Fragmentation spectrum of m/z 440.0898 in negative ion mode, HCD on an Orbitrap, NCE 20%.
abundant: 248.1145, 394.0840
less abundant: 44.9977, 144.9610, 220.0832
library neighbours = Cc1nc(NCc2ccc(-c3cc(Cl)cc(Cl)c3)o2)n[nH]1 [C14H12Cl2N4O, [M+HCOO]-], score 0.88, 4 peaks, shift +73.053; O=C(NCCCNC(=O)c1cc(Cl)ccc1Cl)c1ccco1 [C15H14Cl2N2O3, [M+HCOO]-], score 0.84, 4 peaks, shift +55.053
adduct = [M+HCOO]-
formula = C17H19Cl2N5O2
fragments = 394.0840 C17H18Cl2N5O2-, 248.1145 C11H14N5O2-, 220.0832 C9H10N5O2-
smiles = Cc1nnc(CNC(=O)C2CCCN2C(=O)c2cc(Cl)ccc2Cl)n1C
